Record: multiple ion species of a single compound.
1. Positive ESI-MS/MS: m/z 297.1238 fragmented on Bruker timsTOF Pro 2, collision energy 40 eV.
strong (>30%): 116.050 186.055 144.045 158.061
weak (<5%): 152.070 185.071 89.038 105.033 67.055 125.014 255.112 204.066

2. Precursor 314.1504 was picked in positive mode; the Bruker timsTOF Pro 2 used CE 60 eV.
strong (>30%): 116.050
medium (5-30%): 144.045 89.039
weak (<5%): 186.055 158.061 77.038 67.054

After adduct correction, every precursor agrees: 313.1431 from 297.1238 as [M+H-NH3]+, 313.1431 from 314.1504 as [M+H]+.
{"formula": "C17H19N3O3", "fragments": "from the [M+H]+ precursor, 186.055 C11H8NO2+; 158.061 C10H8NO+; 144.045 C9H6NO+; 116.050 C8H6N+", "smiles": "Cc1oc(-c2ccccc2)nc1C(=O)NC1CCC(C(N)=O)C1"}
